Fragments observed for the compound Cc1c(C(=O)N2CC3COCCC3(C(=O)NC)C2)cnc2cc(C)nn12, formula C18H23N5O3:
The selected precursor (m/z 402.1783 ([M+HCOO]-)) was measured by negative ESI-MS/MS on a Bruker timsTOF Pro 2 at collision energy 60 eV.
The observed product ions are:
0-5%: 97.065; 131.049; 199.063; 253.108; 269.143
5-30%: 96.056; 116.051
30-100%: 146.073
